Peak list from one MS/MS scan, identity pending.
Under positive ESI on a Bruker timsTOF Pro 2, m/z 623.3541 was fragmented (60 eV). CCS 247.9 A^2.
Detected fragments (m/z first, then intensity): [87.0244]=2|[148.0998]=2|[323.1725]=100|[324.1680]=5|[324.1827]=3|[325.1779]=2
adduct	[2M+Na]+
precursor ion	C36H48N4NaO4+
fragments	323.1725 C18H24N2NaO2+
formula	C18H24N2O2
rdbe	8
smiles	CCC(O)CCNC(=O)c1cc2ccccc2n1CC1CC1
name	1-(cyclopropylmethyl)-N-(3-hydroxypentyl)-1H-indole-2-carboxamide
